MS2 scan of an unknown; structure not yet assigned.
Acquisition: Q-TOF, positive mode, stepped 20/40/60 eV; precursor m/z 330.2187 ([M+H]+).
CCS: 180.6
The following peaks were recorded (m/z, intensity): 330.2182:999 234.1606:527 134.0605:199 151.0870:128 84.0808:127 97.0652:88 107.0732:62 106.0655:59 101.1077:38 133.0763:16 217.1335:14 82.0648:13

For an [M+H]+ ion, the uncharged species has mass 330.2187 - 1.0073 = 329.2114 Da.
Candidates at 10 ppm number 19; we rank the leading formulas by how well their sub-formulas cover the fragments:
C19H27N3O2 +3.3 ppm, 99%
C12H24FN9O +8.0 ppm, 99%
C14H28ClN7 +5.9 ppm, 64%
C9H25F2N9O2 +4.5 ppm, 60%
C9H28FN9OS -2.2 ppm, 59%
Tied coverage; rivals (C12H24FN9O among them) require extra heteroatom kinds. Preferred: C19H27N3O2, +3.3 ppm, RDBE 8.
Fragments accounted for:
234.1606 C13H20N3O+, loss of C6H8O
151.0870 C8H11N2O+, loss of C11H17NO
134.0605 C8H8NO+, loss of C11H20N2O
97.0652 C6H9O+, loss of C13H19N3O
84.0808 C5H10N+, loss of C14H18N2O2; tetrahydropyridinium (piperidine type)
Conclusion: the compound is CCC1CC1C(=O)N1CCC(NC(=O)Cc2cncc(C)c2)CC1, formula C19H27N3O2.
